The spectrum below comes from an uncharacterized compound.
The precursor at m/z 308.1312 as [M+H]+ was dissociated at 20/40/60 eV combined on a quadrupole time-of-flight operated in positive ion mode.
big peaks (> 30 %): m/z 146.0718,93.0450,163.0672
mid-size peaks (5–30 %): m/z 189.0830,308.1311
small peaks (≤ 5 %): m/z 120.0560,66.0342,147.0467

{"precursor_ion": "C17H15FN5+", "formula": "C17H14FN5", "smiles": "c1ccn2c(C(C)Nc3ccnc4cc(F)ccc34)nnc2c1"}
